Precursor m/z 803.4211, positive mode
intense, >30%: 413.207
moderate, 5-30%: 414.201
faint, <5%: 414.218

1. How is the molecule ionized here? [2M+Na]+
2. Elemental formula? C22H26N6O
3. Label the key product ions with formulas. 413.207 C22H26N6NaO+
4. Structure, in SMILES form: Cc1nc(C2CCCN(C(=O)c3nn(-c4ccccc4C)c4c3CCC4)C2)n[nH]1
5. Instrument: Bruker timsTOF Pro 2
6. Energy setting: 60 eV
7. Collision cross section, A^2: 272.7
